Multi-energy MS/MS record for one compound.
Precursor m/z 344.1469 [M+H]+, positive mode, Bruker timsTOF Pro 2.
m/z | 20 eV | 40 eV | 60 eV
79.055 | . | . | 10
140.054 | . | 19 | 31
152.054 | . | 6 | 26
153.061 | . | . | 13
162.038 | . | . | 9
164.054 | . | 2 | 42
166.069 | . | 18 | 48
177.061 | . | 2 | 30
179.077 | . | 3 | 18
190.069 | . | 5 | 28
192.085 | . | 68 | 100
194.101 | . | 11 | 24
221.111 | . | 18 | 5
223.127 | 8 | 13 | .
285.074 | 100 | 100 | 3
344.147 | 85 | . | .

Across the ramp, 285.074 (C12H17N2O2S2+) is the base peak at the low end and 192.085 (C11H14NS+) at the high end.
Question: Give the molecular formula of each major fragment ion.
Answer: 285.074 C12H17N2O2S2+, 223.127 C12H19N2S+, 221.111 C12H17N2S+, 194.101 C11H16NS+, 192.085 C11H14NS+, 190.069 C11H12NS+, 179.077 C10H13NS+, 177.061 C10H11NS+
Question: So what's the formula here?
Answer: C15H25N3O2S2
Question: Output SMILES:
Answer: CC(C)NS(=O)(=O)N1CCCC(c2nc3c(s2)CCCC3)C1
